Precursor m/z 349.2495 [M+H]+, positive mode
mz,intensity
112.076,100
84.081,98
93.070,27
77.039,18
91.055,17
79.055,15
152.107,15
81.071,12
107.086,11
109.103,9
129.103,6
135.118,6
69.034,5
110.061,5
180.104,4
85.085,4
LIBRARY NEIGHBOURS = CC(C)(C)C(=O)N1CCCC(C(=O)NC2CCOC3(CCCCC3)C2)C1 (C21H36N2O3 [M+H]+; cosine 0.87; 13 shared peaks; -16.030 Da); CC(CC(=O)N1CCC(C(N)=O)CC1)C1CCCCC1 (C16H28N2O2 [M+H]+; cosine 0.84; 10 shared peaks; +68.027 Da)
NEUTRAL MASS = 348.2413
FORMULA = C20H32N2O3
FRAGMENTS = 152.107 C9H14NO+, 112.076 C6H10NO+, 93.070 C7H9+, 91.055 C7H7+, 84.081 C5H10N+, 81.071 C6H9+, 79.055 C6H7+, 77.039 C6H5+
SMILES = O=C(NC1CCOC2(CCCCC2)C1)C1CCCN(C(=O)C2CC2)C1
INSTRUMENT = Bruker timsTOF Pro 2
COLLISION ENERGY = 60 eV
CCS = 192.2
